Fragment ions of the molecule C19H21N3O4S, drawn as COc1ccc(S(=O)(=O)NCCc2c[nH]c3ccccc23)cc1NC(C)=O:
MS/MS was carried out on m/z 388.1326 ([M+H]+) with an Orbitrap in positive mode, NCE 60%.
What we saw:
x 117.0694; relInt 0.09 / x 143.0725; relInt 0.06; label C10H9N+ / x 144.0802; relInt 1.00; label C10H10N+
